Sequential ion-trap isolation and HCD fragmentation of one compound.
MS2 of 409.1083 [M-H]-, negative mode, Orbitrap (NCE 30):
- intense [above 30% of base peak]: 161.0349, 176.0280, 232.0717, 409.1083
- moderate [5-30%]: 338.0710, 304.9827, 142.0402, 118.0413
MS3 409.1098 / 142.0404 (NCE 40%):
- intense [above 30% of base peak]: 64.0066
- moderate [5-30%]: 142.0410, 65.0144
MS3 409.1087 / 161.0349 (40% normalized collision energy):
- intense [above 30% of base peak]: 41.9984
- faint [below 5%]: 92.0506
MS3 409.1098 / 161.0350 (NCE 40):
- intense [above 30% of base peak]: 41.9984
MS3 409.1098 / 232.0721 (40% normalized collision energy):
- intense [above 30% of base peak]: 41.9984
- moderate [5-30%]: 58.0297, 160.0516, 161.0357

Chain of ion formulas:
C19H17N6O3S-, minus C11H12N4OS gives C8H5N2O2-
C19H17N6O3S-, minus C11H12N4OS gives C8H5N2O2-
C19H17N6O3S-, minus C8H7N3S gives C11H10N3O3-
{"formula": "C19H18N6O3S", "smiles": "NC(=O)CCNC(=O)c1ccc(NC(=O)c2csc(Nc3ccccn3)n2)cc1"}
